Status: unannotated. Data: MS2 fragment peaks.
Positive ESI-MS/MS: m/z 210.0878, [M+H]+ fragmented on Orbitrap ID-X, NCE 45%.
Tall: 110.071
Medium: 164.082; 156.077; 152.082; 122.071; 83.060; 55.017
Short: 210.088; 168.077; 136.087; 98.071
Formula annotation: C9H11N3O3. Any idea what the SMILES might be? Cc1cc2n(n1)CCC(=O)N2CC(=O)O.
